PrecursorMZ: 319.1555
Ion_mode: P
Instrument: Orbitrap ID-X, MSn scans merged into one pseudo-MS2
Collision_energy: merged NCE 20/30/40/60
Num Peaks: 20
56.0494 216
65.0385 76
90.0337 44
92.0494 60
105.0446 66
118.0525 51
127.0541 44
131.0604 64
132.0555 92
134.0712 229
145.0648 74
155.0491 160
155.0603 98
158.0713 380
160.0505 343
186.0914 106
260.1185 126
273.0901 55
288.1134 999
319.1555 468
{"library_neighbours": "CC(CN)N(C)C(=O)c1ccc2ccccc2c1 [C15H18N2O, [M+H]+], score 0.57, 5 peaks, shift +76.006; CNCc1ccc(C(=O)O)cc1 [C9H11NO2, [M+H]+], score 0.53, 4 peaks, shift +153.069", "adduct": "[M+H]+", "neutral_mass": "318.1481", "formula": "C19H18N4O", "fragments": "288.1134 C18H14N3O+; 260.1185 C17H14N3+; 186.0914 C12H12NO+; 155.0603 C10H7N2+; 155.0491 C11H7O+; 134.0712 C7H8N3+; 132.0555 C7H6N3+; 56.0494 C3H6N+", "smiles": "CNC(=O)C1=C(C)Nc2nc3ccccc3n2C1c1ccccc1", "name": "N,2-dimethyl-4-phenyl-1,4-dihydropyrimido[1,2-a]benzimidazole-3-carboxamide"}
